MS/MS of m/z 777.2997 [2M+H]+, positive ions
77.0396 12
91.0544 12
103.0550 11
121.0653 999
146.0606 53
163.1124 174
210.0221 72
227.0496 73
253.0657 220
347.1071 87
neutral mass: 388.1457
formula: C20H24N2O4S
smiles: CC(C)Oc1ccc(C(C)NS(=O)(=O)c2ccc3c(c2)C(=O)NCC3)cc1
instrument: Bruker timsTOF Pro 2
collision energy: 60 eV
ccs: 265.0
